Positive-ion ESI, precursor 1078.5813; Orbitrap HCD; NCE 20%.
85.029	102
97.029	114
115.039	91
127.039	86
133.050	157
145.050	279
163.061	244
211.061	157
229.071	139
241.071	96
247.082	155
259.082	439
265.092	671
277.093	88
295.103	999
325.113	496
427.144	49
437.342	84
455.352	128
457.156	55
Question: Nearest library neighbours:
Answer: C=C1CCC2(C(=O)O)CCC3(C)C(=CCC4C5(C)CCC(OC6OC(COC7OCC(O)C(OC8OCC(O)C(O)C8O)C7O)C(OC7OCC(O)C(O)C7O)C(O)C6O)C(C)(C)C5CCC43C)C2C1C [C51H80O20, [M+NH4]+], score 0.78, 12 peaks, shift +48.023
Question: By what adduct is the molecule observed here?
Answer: [M+NH4]+
Question: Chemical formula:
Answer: C52H84O22
Question: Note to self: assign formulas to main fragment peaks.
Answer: 325.113 C12H21O10+, 295.103 C11H19O9+, 265.092 C10H17O8+, 259.082 C11H15O7+, 247.082 C10H15O7+, 163.061 C6H11O5+, 145.050 C6H9O4+, 133.050 C5H9O4+
Question: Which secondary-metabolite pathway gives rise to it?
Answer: Terpenoids > Triterpenoids > Oleanane triterpenoids
Question: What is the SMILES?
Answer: CC1(C)CCC2(C(=O)O)C(O)CC3(C)C(=CCC4C5(C)CCC(OC6OC(COC7OCC(O)C(O)C7OC7OCC(O)C(O)C7O)C(O)C(O)C6OC6OC(CO)C(O)C(O)C6O)C(C)(C)C5CCC43C)C2C1
Question: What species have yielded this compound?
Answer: Pithecellobium dulce, Albizia inundata
